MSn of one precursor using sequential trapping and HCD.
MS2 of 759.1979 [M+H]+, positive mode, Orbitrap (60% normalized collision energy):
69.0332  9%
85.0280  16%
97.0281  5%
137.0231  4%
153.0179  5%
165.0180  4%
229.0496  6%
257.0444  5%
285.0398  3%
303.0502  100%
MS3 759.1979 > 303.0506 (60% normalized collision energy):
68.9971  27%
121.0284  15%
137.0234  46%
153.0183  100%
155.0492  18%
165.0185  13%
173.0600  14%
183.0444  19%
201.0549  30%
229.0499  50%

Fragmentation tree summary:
C32H39O21+ -(C17H28O14)-> C15H11O7+
formula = C32H38O21
smiles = O=c1c(OC2OC(CO)C(O)C(OC3OC(CO)C(O)C(O)C3OC3OCC(O)C(O)C3O)C2O)c(-c2ccc(O)c(O)c2)oc2cc(O)cc(O)c12
